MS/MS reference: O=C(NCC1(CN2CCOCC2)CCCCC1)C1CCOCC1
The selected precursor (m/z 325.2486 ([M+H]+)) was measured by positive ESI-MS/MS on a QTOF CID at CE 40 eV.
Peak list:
[67.056, 3] C5H7+, [81.071, 2] C6H9+, [85.066, 36] C5H9O+, [88.077, 5] C4H10NO+, [97.066, 3] C6H9O+, [100.077, 9] C5H10NO+, [109.102, 35] C8H13+, [113.061, 35] C6H9O2+, [114.092, 8] C6H12NO+, [126.129, 40] C8H16N+, [130.087, 6] C6H12NO2+, [142.087, 5] C7H12NO2+, [196.170, 27] C12H22NO+, [238.181, 100] C14H24NO2+, [325.251, 43] C18H33N2O3+
